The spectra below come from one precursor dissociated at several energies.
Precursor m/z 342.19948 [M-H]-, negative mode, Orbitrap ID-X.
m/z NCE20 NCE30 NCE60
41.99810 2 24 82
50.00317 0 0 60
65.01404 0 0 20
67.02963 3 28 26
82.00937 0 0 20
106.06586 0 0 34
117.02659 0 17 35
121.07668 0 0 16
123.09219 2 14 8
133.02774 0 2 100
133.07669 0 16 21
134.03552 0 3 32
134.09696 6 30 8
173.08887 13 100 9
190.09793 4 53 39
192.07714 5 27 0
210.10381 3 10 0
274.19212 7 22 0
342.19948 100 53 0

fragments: 274.19212 C16H24N3O-; 190.09793 C10H12N3O-; 173.08887 C8H11F2N2-; 134.09696 C9H12N-; 133.07669 C8H9N2-; 123.09219 C7H11N2-; 121.07668 C7H9N2-; 117.02659 C4H3F2N2-
formula: C17H27F2N3O2
smiles: CC(C)Cn1ncc(C(=O)NCC2(O)CCCCCC2)c1C(F)F
